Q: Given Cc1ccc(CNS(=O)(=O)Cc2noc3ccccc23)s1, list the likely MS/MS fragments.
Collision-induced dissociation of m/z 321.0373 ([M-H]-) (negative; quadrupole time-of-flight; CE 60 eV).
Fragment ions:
63.9624 (19), 93.0337 (18), 93.0375 (6), 102.0330 (4), 117.0361 (5), 118.0299 (100), 123.0279 (2), 132.0452 (4)
